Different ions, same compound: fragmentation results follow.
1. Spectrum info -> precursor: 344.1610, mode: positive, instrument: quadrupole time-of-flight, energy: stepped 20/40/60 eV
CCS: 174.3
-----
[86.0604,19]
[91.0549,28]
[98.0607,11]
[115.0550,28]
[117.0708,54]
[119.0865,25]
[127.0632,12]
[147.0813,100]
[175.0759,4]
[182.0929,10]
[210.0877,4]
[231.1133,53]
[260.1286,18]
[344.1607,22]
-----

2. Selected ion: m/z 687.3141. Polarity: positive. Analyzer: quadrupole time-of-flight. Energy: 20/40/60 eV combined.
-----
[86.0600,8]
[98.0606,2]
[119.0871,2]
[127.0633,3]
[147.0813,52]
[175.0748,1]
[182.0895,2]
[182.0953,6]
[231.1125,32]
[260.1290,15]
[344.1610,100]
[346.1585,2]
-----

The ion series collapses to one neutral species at 343.1537 from 344.1610 as [M+H]+; 343.1534 from 687.3141 as [2M+H]+.
formula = C18H21N3O4
fragments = from the [2M+H]+ precursor, 344.1610 C18H22N3O4+; 260.1290 C15H18NO3+; 182.0953 C13H12N+; 147.0813 C10H11O+; 86.0600 C4H8NO+
smiles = n1nc(C2COCCN2C(=O)COc2ccc3c(c2)CCC3)oc1C
